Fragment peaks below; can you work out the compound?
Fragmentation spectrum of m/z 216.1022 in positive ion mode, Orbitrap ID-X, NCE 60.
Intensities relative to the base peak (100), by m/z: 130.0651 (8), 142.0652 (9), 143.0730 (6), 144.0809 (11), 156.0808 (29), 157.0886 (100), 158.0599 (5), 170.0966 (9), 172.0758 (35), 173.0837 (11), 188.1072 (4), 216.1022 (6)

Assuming [M+H]+, subtracting the adduct gives 216.1022 - 1.0073 = 215.0949 Da for the neutral.
Against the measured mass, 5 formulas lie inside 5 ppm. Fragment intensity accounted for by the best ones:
C5H15ClFN5O 0.0 ppm, 15%
C13H13NO2 +1.4 ppm, 100%
C6H13N7S -1.8 ppm, 0%
Unlike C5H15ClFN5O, C13H13NO2 can explain m/z 157.0886, namely as C11H11N+.
Best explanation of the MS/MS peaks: C13H13NO2 (+1.4 ppm, RDBE 8).
Main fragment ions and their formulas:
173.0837 C11H11NO+, loss of C2H3O
172.0758 C11H10NO+, loss of C2H4O
170.0966 C12H12N+, loss of formic acid (or H2O + CO) (CH2O2)
157.0886 C11H11N+, loss of C2H3O2
156.0808 C11H10N+, loss of C2H4O2
144.0809 C10H10N+, loss of C3H4O2
142.0652 C10H8N+, loss of C3H6O2 (methyl acetate or propionic acid)
Fragment-to-structure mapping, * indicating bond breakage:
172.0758 *C(=O)c1c(*)c(C)nc2ccccc12
170.0966 *c1c(CC)c(C)nc2ccccc12
144.0809 *c1c(C)nc2ccccc2c1*
142.0652 *c1c(C)nc2ccccc2c1*
So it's n1c(C)c(CC)c(C(=O)O)c2ccccc12, which fits C13H13NO2.
